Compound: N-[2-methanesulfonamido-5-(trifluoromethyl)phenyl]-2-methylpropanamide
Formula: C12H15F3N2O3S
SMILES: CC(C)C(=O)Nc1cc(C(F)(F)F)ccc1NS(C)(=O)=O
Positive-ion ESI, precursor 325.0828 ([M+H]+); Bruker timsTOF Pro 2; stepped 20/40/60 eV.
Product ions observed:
71.050 17 C4H7O+
126.059 3
148.038 2
175.048 5 C7H6F3N2+
176.056 100
203.043 15 C8H6F3N2O+
255.041 46 C8H10F3N2O2S+
CCS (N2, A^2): 168.0
